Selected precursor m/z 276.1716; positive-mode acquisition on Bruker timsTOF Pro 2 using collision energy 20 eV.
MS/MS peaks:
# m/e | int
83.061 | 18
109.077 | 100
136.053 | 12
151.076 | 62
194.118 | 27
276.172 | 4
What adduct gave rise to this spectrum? [M+H]+. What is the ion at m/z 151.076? C9H11O2+. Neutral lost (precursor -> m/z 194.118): C4H6N2. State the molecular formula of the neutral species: C15H21N3O2. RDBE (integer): 7. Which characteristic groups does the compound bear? methoxy, secondary amine, benzene ring, imidazole. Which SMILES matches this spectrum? COc1cccc(CNC(C)c2nccn2C)c1OC. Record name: [(2,3-dimethoxyphenyl)methyl][1-(1-methyl-1H-imidazol-2-yl)ethyl]amine.
